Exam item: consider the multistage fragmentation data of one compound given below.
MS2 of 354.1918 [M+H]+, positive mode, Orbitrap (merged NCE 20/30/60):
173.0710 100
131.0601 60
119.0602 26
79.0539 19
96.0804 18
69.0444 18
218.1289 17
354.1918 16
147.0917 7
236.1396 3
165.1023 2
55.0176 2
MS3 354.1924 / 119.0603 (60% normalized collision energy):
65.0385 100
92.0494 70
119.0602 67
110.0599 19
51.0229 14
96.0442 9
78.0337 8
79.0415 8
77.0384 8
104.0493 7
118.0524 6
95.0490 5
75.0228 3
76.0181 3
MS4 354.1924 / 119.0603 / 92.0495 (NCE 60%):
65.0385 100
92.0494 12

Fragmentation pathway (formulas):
C19H24N5O2+, minus C12H17N3O2 gives C7H7N2+, minus CHN gives C6H6N+
Candidate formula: C19H23N5O2. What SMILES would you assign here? C1(O)CC(Cn2cccn2)CC1NC(=O)CCn1ccc2cccnc21.
